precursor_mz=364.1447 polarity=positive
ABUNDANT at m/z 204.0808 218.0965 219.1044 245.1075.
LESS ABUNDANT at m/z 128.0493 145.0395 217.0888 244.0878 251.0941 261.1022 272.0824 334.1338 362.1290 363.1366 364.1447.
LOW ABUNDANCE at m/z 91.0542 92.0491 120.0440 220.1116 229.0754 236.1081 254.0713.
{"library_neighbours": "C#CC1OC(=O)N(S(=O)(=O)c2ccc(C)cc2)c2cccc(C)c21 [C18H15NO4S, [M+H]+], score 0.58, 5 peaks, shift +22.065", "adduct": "[M+H-H2O]+", "formula": "C24H19N3O2", "smiles": "Cc1ccc(-c2cc(C(=O)Nc3ccccc3C(N)=O)c3ccccc3n2)cc1", "instrument": "Orbitrap ID-X", "collision_energy": "NCE 75%"}
